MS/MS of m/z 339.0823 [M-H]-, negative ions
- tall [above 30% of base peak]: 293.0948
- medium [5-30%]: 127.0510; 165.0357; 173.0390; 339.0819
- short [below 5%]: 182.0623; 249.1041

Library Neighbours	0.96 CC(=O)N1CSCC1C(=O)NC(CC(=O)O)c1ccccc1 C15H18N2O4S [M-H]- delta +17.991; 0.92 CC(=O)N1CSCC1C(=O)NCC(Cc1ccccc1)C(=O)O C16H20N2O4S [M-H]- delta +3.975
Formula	C15H17FN2O4S
Smiles	CC(=O)N1CSCC1C(=O)NC(CC(=O)O)c1ccc(F)cc1
Instrument	Bruker timsTOF Pro 2
Collision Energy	20 eV
Ccs	187.5
